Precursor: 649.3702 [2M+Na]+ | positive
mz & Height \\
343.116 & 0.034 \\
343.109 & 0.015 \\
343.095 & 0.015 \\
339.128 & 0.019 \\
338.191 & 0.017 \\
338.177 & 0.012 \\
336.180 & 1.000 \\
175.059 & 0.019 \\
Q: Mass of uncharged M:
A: 313.1903
Q: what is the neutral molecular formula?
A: C17H23N5O
Q: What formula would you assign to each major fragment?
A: 336.180 C17H23N5NaO+
Q: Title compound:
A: N-[(1-ethyl-1H-1,2,4-triazol-5-yl)methyl]-3-phenylpiperidine-1-carboxamide
Q: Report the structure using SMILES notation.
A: CCn1ncnc1CNC(=O)N1CCCC(c2ccccc2)C1
Q: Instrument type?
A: Bruker timsTOF Pro 2
Q: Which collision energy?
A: 20/40/60 eV combined
Q: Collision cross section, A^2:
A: 253.3
